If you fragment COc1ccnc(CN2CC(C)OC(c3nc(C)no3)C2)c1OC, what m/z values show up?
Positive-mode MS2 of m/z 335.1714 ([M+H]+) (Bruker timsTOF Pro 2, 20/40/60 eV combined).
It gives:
peak 335.172 0.98
peak 251.140 0.54
peak 209.129 0.16
peak 152.071 0.36
peak 138.056 0.06
peak 122.060 0.23
peak 92.050 1.00
peak 65.039 0.09
